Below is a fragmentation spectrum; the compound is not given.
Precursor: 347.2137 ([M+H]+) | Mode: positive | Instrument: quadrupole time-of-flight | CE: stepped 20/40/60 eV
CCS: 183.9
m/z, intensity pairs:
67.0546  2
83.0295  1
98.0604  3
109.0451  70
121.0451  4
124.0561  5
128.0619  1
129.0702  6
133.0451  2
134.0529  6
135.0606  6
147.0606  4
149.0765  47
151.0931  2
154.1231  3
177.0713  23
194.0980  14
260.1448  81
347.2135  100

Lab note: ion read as [M+H]+, so M = 347.2137 - 1.0073 = 346.2064 Da.
The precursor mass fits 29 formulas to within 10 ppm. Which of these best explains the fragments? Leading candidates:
C20H27FN2O2 +2.2 ppm, 99%
C13H24F2N8O +6.7 ppm, 88%
C15H25F3N6 -8.2 ppm, 52%
C25H27F -9.4 ppm, 53%
C16H23FN8 +10.0 ppm, 55%
C20H27FN2O2 explains the most fragment signal, so it is taken as the formula (+2.2 ppm, 8 rings plus double bonds).
Fragment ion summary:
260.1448 C16H19FNO+, loss of C4H9NO
194.0980 C11H13FNO+, loss of C9H15NO
177.0713 C11H10FO+, loss of C9H18N2O
149.0765 C10H10F+, loss of C10H18N2O2
109.0451 C7H6F+, loss of C13H22N2O2; fluorobenzyl
Observed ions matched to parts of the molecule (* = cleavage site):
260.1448 *C1CCCC1NC(=O)C1(Cc2ccc(F)cc2)CC1
194.0980 *NC(=O)C1(Cc2ccc(F)cc2)CC1
177.0713 *C(=O)C1(Cc2ccc(F)cc2)CC1
149.0765 *C1(Cc2ccc(F)cc2)CC1
Assigned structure O=C(NC1CCCC1N1CCC(O)C1)C1(Cc2ccc(F)cc2)CC1; molecular formula C20H27FN2O2.
